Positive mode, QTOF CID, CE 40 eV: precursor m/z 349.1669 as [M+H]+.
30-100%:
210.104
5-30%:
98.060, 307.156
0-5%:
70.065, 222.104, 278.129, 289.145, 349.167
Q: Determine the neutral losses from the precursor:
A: C2H2O (ketene) to 307.156
Q: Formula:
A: C20H20N4O2
Q: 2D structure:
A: c1c(NC(=O)C2CCN(C(C)=O)C2)cccc1-c1nc2ccccc2[nH]1
